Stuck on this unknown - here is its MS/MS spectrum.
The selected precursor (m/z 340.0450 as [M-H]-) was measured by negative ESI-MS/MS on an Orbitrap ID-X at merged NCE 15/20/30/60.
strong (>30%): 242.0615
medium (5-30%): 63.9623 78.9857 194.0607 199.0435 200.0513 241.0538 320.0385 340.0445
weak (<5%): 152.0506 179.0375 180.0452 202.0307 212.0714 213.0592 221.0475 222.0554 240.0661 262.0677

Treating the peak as [M-H]- leaves a neutral of 340.0450 + 1.0073 = 341.0523 Da.
Of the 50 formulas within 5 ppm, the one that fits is C15H13F2NO4S (-3.1 ppm, RDBE 9).
Explaining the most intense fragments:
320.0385 C15H11FNO4S-, loss of hydrogen fluoride (FH)
242.0615 C14H9FNO2-, loss of CH3FO2S
241.0538 C14H8FNO2-, loss of CH4FO2S
213.0592 C13H8FNO-, loss of C2H4FO3S
200.0513 C12H7FNO-, loss of C3H5FO3S
78.9857 CH3O2S-, loss of C14H9F2NO2
63.9623 O2S-, loss of C15H12F2NO2
Match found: C15H13F2NO4S / CC(=O)c1ccc(NS(C)(=O)=O)c(Oc2ccc(F)cc2F)c1
Superclass/class: Diphenylethers
